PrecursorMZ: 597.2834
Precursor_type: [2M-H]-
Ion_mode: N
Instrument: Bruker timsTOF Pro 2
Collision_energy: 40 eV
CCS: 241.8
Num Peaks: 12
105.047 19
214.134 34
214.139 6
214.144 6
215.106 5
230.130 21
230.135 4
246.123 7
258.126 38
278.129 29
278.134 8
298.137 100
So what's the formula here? C14H19F2N3O2
Composition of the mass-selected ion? C28H37F4N6O4-
Annotate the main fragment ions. 298.137 C14H18F2N3O2-; 230.130 C13H16N3O-; 214.134 C13H16N3-
Any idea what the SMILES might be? O=C(c1cc(C2CCCCC2)n[nH]1)N1CC(O)(C(F)F)C1
